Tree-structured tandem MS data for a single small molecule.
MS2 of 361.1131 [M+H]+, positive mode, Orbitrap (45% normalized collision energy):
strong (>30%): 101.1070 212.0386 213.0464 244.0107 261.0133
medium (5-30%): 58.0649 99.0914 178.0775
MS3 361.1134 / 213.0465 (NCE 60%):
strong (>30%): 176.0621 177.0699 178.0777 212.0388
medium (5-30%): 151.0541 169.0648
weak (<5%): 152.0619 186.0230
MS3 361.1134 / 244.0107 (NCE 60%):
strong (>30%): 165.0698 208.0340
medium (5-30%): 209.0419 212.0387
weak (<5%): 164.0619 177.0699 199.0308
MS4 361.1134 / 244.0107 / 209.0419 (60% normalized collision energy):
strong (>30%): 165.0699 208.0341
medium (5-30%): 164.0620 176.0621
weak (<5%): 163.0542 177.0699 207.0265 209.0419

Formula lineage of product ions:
C19H22ClN2OS+, minus C5H12N2OS gives C14H10Cl+
C19H22ClN2OS+, minus C5H13N2O gives C14H9ClS+, minus Cl gives C14H9S+
1. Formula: C19H21ClN2OS
2. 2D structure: CN1CCN(C2Cc3ccccc3[S+]([O-])c3ccc(Cl)cc32)CC1
